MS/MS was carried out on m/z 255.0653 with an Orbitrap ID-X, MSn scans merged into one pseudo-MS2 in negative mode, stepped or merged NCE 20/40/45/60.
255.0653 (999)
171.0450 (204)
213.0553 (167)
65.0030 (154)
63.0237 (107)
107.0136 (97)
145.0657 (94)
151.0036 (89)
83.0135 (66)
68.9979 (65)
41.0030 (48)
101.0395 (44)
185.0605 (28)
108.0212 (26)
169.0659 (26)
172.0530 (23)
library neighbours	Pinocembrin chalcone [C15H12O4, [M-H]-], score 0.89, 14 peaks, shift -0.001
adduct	[M-H]-
neutral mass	256.0736
candidate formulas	C9H13N4O3P (+0.2 ppm), C10H12F4O3 (+1.2 ppm), C15H12O4 (-3.8 ppm); 16 CHNOPSFCl formulas within 5 ppm
formula	C15H12O4
fragments	213.0553 C13H9O3-; 107.0136 C6H3O2-; 63.0237 C5H3-
class	Phenylpropanoids and polyketides > Flavonoids > Flavans
smiles	c1(C2CC(=O)c3c(O)cc(O)cc3O2)ccccc1
name	Pinocembrin
reported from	Glycyrrhiza glabra, Boesenbergia rotunda and 112 more
